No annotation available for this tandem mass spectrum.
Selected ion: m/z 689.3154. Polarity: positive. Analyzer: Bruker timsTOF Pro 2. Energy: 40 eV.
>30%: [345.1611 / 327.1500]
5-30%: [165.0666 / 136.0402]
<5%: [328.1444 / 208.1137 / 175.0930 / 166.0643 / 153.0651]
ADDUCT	[2M+H]+
NEUTRAL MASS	344.1536
PRECURSOR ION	C38H43F2N4O6+
FRAGMENTS	345.1611 C19H22FN2O3+, 327.1500 C19H20FN2O2+
FORMULA	C19H21FN2O3
RDBE	10
GROUPS	amide, alcohol, methoxy, benzene ring, pyridine, piperidine, aryl fluoride
SMILES	COc1ncccc1C(=O)N1CCC(O)(Cc2cccc(F)c2)CC1
